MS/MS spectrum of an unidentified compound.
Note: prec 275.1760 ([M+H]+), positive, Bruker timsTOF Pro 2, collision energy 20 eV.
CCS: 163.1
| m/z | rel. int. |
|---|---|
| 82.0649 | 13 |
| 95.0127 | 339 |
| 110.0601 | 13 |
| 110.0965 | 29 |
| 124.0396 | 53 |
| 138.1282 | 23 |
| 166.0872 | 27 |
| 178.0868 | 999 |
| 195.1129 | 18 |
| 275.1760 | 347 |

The [M+H]+ assignment implies a neutral mass of 275.1760 - 1.0073 = 274.1687 Da.
With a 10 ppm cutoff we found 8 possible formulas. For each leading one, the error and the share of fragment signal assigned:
C9H22N8S -0.3 ppm, 72%
C13H23FN2O3 -2.0 ppm, 5%
C16H22N2O2 +2.2 ppm, 100%
C11H23ClN6 +5.3 ppm, 28%
C9H19FN8O +7.8 ppm, 6%
Checked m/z 95.0127 again - fits C5H3O2+ under C16H22N2O2, nothing fits under C9H22N8S.
Selected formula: C16H22N2O2 (error +2.2 ppm, RDBE 7).
Observed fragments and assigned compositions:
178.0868 C10H12NO2+, loss of C6H11N
124.0396 C6H6NO2+, loss of C10H17N
95.0127 C5H3O2+, loss of C11H20N2
For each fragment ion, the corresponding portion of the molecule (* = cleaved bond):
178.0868 *C1CCN(C(=O)c2ccoc2)CC1
95.0127 *C(=O)c1ccoc1
Candidate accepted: C#CC(CCC)NC1CCN(C(=O)c2ccoc2)CC1, C16H22N2O2.
